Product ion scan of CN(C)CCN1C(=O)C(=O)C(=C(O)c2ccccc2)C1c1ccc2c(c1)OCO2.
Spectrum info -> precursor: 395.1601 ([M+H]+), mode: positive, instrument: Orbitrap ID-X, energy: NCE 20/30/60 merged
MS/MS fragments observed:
58.0649:9[C3H8N+] 72.0805:37[C4H10N+] 77.0382:2[C6H5+] 95.0487:5[C6H7O+] 105.0331:100[C7H5O+] 263.0705:3[C17H11O3+] 279.0653:20[C17H11O4+] 332.0919:3[C20H14NO4+] 334.1074:12[C20H16NO4+] 350.1018:17[C20H16NO5+] 377.1493:7[C22H21N2O4+] 395.1599:76[C22H23N2O5+]
